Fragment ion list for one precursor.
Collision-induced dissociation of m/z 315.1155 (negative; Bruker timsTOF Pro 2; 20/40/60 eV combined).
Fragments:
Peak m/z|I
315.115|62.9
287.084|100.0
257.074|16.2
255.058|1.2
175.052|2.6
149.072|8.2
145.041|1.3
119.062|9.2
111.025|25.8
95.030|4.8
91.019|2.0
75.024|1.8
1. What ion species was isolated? [M-H]-
2. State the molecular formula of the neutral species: C17H17FN2O3
3. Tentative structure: C1Cc2ncc(NC(=O)c3cccc(F)c3OCC)cc2CO1
4. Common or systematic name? 2-ethoxy-3-fluoro-N-{5H,7H,8H-pyrano[4,3-b]pyridin-3-yl}benzamide
